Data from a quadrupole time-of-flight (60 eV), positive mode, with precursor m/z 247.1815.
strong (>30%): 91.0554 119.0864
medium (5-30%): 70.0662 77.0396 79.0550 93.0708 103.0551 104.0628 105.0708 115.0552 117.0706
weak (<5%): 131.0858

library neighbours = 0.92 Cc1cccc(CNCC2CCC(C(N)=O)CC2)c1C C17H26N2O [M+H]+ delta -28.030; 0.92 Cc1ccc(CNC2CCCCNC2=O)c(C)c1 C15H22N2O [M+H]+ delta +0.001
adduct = [M+H]+
formula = C15H22N2O
fragments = 119.0864 C9H11+, 117.0706 C9H9+, 91.0554 C7H7+
diagnostic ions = 91.0554 = benzyl/tropylium; 77.0396 = phenyl; 70.0662 = pyrrolinium (proline/pyrrolidine immonium)
smiles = Cc1ccc(CCC(=O)N2CCC(N)C2)c(C)c1
